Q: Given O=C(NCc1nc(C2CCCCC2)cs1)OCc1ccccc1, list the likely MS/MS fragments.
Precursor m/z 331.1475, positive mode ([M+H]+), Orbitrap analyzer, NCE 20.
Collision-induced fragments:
WEAK [below 5%] at m/z 239.085 [C11H15N2O2S+] / 249.069 [C12H13N2O2S+].
MEDIUM [5-30%] at m/z 168.084 [C9H14NS+] / 180.084 [C10H14NS+] / 287.158 [C17H23N2S+].
STRONG [above 30% of base peak] at m/z 91.054 [C7H7+] / 331.147 [C18H23N2O2S+].
